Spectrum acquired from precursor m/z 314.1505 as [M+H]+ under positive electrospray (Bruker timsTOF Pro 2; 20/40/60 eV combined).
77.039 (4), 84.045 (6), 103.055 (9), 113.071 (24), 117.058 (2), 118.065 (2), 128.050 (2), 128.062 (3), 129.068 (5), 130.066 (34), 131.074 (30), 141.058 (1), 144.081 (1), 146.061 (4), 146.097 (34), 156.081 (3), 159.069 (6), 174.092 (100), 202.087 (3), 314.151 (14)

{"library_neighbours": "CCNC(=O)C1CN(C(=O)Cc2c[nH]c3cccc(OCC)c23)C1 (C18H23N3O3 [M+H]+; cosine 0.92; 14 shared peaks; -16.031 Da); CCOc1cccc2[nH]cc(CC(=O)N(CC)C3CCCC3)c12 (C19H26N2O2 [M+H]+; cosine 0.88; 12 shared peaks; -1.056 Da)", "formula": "C17H19N3O3", "fragments": "174.092 C11H12NO+; 146.097 C10H12N+; 130.066 C9H8N+", "diagnostic_ions": "130.066 = indolylmethyl (quinolinium); 77.039 = phenyl", "smiles": "CCOc1cccc2[nH]cc(CC(=O)NCCc3ccon3)c12", "name": "2-(4-ethoxy-1H-indol-3-yl)-N-[2-(1,2-oxazol-3-yl)ethyl]acetamide"}
